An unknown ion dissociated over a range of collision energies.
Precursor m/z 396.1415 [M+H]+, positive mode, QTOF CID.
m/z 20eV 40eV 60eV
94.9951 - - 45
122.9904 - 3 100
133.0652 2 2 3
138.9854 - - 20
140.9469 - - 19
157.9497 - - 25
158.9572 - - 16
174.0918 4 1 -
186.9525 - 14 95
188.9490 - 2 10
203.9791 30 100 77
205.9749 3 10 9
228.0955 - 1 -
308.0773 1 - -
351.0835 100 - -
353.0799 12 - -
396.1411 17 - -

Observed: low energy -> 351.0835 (C16H19N2O3S2+) base peak; high energy -> 122.9904 (C6H3OS+) base peak.
Fragments	351.0835 C16H19N2O3S2+; 203.9791 C6H6NO3S2+; 186.9525 C6H3O3S2+; 158.9572 C5H3O2S2+; 140.9469 C5HOS2+; 122.9904 C6H3OS+; 94.9951 C5H3S+
Formula	C18H25N3O3S2
Name	N-[2-(dimethylamino)-2-(4-ethylphenyl)ethyl]-3-methyl-5-sulfamoylthiophene-2-carboxamide
Smiles	CCc1ccc(C(CNC(=O)c2sc(S(N)(=O)=O)cc2C)N(C)C)cc1
